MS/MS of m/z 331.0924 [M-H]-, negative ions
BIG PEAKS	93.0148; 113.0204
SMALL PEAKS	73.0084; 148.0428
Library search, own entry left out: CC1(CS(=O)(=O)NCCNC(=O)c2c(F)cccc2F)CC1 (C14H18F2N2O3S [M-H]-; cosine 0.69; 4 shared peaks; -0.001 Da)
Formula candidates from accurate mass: C17H14F6 (-0.9 ppm), C14H18F2N2O3S (-2.8 ppm), C16H16N2O6 (-3.5 ppm), C11H20Cl2F2N4O (+4.4 ppm), C14H19Cl2FN4 (+7.8 ppm); 78 CHNOPSFCl formulas within 10 ppm
What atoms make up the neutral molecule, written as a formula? C14H18F2N2O3S
Main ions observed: 113.0204 C6H3F2-, 93.0148 C6H2F-, 73.0084 C6H-
Suggested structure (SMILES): CC1CC(S(=O)(=O)NCCNC(=O)c2c(F)cccc2F)C1
Which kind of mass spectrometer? Bruker timsTOF Pro 2
CE: 40 eV
Collision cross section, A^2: 175.5
